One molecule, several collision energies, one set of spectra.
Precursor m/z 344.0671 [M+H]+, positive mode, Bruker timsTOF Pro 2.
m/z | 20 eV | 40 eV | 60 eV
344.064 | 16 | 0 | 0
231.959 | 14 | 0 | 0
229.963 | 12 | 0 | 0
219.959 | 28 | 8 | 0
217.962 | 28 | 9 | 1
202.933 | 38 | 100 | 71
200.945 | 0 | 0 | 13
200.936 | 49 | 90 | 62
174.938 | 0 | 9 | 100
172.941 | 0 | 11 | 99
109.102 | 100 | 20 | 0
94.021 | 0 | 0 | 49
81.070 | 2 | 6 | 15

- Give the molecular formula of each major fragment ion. 229.963 C8H6BrFNO+, 217.962 C7H6BrFNO+, 200.936 C7H3BrFO+, 172.941 C6H3BrF+, 109.102 C8H13+, 81.070 C6H9+
- Neutral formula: C15H19BrFNO2
- Putative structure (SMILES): CC1CC(CCNC(=O)c2cc(F)ccc2Br)CCO1
